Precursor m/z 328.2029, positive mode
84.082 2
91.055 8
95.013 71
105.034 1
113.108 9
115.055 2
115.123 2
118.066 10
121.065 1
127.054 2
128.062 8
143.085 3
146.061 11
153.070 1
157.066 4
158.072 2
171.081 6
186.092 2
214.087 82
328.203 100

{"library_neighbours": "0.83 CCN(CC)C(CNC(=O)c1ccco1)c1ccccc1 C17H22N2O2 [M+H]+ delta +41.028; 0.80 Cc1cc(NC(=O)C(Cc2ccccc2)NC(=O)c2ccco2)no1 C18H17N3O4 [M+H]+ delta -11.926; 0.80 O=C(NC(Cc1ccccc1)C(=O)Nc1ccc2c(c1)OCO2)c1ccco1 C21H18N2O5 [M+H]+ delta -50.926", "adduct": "[M+H]+", "neutral_mass": "327.1947", "formula": "C19H25N3O2", "precursor_ion": "C19H26N3O2+", "fragments": "214.087 C13H12NO2+; 146.061 C9H8NO+; 95.013 C5H3O2+", "diagnostic_ions": "91.055 = benzyl/tropylium", "smiles": "c1ccoc1C(=O)NCc1ccc(CN2CCN(CC)CC2)cc1", "instrument": "Bruker timsTOF Pro 2", "collision_energy": "20/40/60 eV combined", "ccs": "176.4"}
